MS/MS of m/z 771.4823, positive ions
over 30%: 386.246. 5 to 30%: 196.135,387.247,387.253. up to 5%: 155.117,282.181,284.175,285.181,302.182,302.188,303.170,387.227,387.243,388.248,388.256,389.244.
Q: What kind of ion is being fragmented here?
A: [2M+H]+
Q: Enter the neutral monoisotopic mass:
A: 385.2365
Q: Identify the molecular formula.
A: C22H31N3O3
Q: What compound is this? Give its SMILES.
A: N1(C(=O)C2CCCN(C(=O)C(C)(C)C)C2)CCNC(=O)CC1c1ccccc1
Q: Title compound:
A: 1-[1-(2,2-dimethylpropanoyl)piperidine-3-carbonyl]-7-phenyl-1,4-diazepan-5-one
Q: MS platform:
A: Bruker timsTOF Pro 2
Q: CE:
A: 40 eV
Q: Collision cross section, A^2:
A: 273.4
